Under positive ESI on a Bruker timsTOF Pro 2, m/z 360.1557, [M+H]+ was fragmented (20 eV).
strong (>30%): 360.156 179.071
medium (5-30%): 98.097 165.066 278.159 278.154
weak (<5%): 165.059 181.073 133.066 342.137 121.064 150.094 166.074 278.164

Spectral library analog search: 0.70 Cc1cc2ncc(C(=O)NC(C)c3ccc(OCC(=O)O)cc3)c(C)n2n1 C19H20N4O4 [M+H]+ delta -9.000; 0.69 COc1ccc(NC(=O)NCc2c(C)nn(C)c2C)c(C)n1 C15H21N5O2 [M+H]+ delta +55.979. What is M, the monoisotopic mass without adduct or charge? 359.1481. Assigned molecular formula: C18H21N3O5. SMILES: C(CNC(=O)c1c(C)c(C)nn(C)c1=O)c1ccc(OCC(=O)O)cc1.
